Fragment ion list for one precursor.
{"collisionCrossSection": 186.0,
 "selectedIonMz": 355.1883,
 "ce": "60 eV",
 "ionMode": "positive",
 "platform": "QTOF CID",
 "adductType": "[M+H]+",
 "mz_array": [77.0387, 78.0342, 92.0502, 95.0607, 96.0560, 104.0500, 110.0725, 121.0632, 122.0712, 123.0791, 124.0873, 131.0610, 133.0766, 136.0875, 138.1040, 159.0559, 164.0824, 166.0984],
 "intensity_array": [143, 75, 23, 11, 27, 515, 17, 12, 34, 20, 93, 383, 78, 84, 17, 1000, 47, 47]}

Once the [M+H]+ adduct is accounted for, M = 355.1883 - 1.0073 = 354.1810 Da.
Taking C18H22N6O2 from the 52 candidates at 10 ppm (+1.7 ppm error, RDBE 11).
Key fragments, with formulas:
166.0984 C8H12N3O+, loss of C10H11N3O
164.0824 C8H10N3O+, loss of C10H13N3O
159.0559 C9H7N2O+, loss of C9H16N4O
136.0875 C7H10N3+, loss of C11H13N3O2
133.0766 C8H9N2+, loss of C10H14N4O2
131.0610 C8H7N2+, loss of C10H16N4O2
124.0873 C6H10N3+, loss of C12H13N3O2
Structural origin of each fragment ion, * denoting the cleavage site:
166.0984 *CC1OCCC1c1nc(C)n[nH]1
164.0824 *CC1OCCC1c1nc(C)n[nH]1
159.0559 *C(=O)c1cnc2ccc(C)cn12
133.0766 *c1cnc2ccc(C)cn12
Final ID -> Cc1ccc2ncc(C(=O)N(C)CC3OCCC3c3nc(C)n[nH]3)n2c1 | C18H22N6O2
